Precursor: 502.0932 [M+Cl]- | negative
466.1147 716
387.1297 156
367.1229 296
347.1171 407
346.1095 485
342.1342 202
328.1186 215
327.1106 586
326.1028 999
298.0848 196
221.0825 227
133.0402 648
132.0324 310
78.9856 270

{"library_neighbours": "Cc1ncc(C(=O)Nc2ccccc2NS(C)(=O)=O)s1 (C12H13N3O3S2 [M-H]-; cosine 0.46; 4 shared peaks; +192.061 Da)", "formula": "C20H20F3N5O3S", "precursor_ion": "C20H20ClF3N5O3S-", "neutral_losses": "ClH (hydrogen chloride) to 466.1147", "groups": "phenol; aniline nitrogen; sulfonamide; benzene ring; pyrimidine; trifluoromethyl", "smiles": "CN(c1cccc(CNc2nc(Nc3ccc(O)cc3)ncc2C(F)(F)F)c1)S(C)(=O)=O", "instrument": "Orbitrap ID-X, MSn scans merged into one pseudo-MS2", "collision_energy": "stepped or merged NCE 15/20/40/60"}
